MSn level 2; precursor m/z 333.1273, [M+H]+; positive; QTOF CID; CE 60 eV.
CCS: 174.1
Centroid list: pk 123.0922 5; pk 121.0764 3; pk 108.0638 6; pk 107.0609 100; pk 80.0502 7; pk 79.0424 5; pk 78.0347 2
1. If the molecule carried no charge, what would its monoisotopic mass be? 332.1195
2. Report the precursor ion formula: C17H21N2O3S+
3. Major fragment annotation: 123.0922 C7H11N2+, 107.0609 C6H7N2+, 80.0502 C5H6N+, 79.0424 C5H5N+
4. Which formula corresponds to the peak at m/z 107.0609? C6H7N2+
5. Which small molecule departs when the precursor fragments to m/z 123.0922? C10H10O3S
6. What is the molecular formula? C17H20N2O3S
7. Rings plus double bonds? 9
8. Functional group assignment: aniline nitrogen; sulfonamide; benzene ring; pyridine
9. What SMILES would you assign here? CCN(c1cccnc1)S(=O)(=O)c1cccc2c1OC(C)(C)C2
10. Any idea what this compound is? N-ethyl-2,2-dimethyl-N-(pyridin-3-yl)-2,3-dihydro-1-benzofuran-7-sulfonamide
